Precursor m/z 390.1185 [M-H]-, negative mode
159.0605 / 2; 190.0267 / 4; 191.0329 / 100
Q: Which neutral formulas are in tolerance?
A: C20H22FNO4S (+1.1 ppm), C21H15F2N5O (+3.3 ppm), C24H14FN5 (+6.3 ppm), C17H26ClNO5S (+9.6 ppm); 123 CHNOPSFCl formulas within 10 ppm
Q: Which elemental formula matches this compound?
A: C20H22FNO4S
Q: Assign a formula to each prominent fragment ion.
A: 191.0329 C11H8FS-
Q: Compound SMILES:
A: Cc1sc(C(=O)N(CCC(=O)O)C2CCOCC2)cc1-c1ccc(F)cc1
Q: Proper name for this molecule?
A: 3-{1-[4-(4-fluorophenyl)-5-methylthiophen-2-yl]-N-(oxan-4-yl)formamido}propanoic acid
Q: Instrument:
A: Bruker timsTOF Pro 2
Q: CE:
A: 40 eV
Q: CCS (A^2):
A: 205.4
